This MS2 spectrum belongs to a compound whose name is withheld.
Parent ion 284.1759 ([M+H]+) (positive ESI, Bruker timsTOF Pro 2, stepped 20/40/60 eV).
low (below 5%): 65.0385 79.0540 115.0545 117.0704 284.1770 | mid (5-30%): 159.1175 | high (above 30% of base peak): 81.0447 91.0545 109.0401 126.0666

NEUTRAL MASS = 283.1685
PRECURSOR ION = C17H22N3O+
FRAGMENTS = 126.0666 C5H8N3O+; 109.0401 C5H5N2O+; 81.0447 C4H5N2+
DIAGNOSTIC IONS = 91.0545 = benzyl/tropylium
FORMULA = C17H21N3O
RDBE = 9
GROUPS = amide, benzene ring, pyrazole
SMILES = O=C(Cc1ccn[nH]1)NC1(Cc2ccccc2)CCCC1
